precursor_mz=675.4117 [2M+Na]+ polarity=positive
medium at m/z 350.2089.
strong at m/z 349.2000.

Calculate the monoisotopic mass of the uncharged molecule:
326.2107
Formula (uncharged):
C19H26N4O
Proposed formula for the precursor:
C38H52N8NaO2+
Major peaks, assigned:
349.2000 C19H26N4NaO+
Instrument:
Bruker timsTOF Pro 2
Collision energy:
60 eV
CCS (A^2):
266.4
